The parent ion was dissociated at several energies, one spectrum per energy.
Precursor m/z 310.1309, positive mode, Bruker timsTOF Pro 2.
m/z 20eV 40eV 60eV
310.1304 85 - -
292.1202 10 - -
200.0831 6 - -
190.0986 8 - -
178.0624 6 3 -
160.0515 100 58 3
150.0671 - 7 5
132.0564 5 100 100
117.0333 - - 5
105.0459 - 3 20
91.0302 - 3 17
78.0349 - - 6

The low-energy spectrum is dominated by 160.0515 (C8H6N3O+), the high-energy spectrum by 132.0564 (C7H6N3+).
{"adduct": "[M+H]+", "formula": "C16H15N5O2", "name": "3-methyl-7-{3-methyl-1H,2H,3H-pyrido[2,3-b][1,4]oxazine-1-carbonyl}-3H-imidazo[4,5-b]pyridine", "smiles": "CC1CN(C(=O)c2ccnc3c2ncn3C)c2cccnc2O1"}
